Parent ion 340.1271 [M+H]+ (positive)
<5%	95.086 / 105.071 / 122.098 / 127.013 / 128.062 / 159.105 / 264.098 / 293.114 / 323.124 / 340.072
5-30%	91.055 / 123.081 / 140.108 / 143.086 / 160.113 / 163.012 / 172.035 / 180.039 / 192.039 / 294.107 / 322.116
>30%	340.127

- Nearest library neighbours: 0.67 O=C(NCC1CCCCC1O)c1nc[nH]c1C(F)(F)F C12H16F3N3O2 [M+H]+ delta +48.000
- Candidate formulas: C16H16F3N3O2 (+1.1 ppm), C9H21F4N5S2 (+7.0 ppm), C11H23ClN5O3P (-8.5 ppm); 65 CHNOPSFCl formulas within 10 ppm
- Molecular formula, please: C16H16F3N3O2
- Molecular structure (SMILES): c1ccc(C2(CO)CCN(C(=O)c3cc(C(F)(F)F)n[nH]3)C2)cc1
- Which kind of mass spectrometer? Bruker timsTOF Pro 2
- Energy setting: 20 eV
- Collision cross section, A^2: 175.6
